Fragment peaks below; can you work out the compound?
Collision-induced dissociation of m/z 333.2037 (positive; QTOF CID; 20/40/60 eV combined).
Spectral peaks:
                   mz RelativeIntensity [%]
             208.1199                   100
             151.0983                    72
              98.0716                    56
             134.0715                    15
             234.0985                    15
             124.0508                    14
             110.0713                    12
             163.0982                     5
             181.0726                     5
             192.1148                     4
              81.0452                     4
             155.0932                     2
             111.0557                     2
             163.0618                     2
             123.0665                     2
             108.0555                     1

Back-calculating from [M+H]+, 333.2037 - 1.0073 yields a neutral mass of 332.1964 Da.
For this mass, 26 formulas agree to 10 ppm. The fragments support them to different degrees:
C16H24N6O2 +1.1 ppm, 100%
C11H25ClN10 +3.6 ppm, 94%
C15H28N2O6 +5.1 ppm, 94%
C14H23F3N6 +8.4 ppm, 97%
C16H29FN2O2S +9.2 ppm, 98%
No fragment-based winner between C16H24N6O2 and C16H29FN2O2S; C16H24N6O2 is assigned (+1.1 ppm, RDBE 8).
Fragment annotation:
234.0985 C10H12N5O2+, loss of C6H13N
208.1199 C9H14N5O+, loss of C7H11NO
151.0983 C7H11N4+, loss of C9H14N2O2
134.0715 C7H8N3+, loss of C9H17N3O2
124.0508 C5H6N3O+, loss of C11H19N3O
110.0713 C5H8N3+, loss of C11H17N3O2
98.0716 C4H8N3+, loss of C12H17N3O2
Result: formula C16H24N6O2, SMILES Cc1cc(NC(=O)CNC(=O)NC2CCCCC2)n(CCC#N)n1
